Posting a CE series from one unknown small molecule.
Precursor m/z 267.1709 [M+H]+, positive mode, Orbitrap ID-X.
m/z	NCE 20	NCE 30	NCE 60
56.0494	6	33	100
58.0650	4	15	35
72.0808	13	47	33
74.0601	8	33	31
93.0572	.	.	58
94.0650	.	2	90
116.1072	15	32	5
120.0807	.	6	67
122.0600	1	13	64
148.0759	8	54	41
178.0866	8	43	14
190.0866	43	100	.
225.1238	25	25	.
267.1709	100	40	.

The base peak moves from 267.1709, C14H23N2O3+, at the lowest energy to 56.0494, C3H6N+, at the highest.
Identify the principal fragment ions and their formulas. 225.1238 C11H17N2O3+; 190.0866 C11H12NO2+; 178.0866 C10H12NO2+; 148.0759 C9H10NO+; 122.0600 C7H8NO+; 120.0807 C8H10N+; 116.1072 C6H14NO+; 94.0650 C6H8N+. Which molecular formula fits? C14H22N2O3. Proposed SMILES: CC(=O)Nc1ccc(OCC(O)CNC(C)C)cc1. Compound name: practolol.
